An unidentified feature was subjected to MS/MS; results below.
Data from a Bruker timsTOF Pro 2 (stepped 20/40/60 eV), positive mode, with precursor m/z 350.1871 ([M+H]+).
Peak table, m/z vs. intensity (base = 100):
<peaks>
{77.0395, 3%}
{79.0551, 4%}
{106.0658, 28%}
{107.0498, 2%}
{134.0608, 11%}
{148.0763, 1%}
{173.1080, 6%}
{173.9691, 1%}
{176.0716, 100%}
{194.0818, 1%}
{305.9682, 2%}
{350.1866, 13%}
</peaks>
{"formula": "C21H23N3O2", "smiles": "CC(=O)NCc1cccc(C(=O)N2CCN(C3CC3)c3ccccc32)c1"}
